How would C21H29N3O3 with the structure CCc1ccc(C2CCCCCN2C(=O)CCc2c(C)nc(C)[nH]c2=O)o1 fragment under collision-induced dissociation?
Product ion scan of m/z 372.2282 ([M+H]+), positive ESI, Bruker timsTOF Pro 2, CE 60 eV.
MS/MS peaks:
**up to 5%** 69.034 82.066 109.066 133.077
**5 to 30%** 96.045 110.061 179.082
**over 30%** 137.071 151.087
Ion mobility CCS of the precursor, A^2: 195.0
